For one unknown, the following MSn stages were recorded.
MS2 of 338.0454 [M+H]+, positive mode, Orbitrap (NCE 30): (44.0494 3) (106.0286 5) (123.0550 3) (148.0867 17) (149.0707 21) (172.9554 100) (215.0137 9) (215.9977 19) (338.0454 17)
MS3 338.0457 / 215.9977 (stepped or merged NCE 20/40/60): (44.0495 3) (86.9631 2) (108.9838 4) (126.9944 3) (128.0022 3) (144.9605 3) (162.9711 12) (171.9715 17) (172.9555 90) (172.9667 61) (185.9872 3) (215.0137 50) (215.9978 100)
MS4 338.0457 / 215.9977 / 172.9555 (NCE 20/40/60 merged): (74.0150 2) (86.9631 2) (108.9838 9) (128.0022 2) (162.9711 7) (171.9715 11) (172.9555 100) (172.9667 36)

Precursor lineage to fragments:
C15H14Cl2N3O2+, minus C6H6N2O gives C9H8Cl2NO+, minus C2H5N gives C7H3Cl2O+
FORMULA: C15H13Cl2N3O2
NAME: N-{2-[(3,4-dichlorobenzoyl)amino]ethyl}isonicotinamide
SMILES: O=C(NCCNC(=O)c1ccc(Cl)c(Cl)c1)c1ccncc1
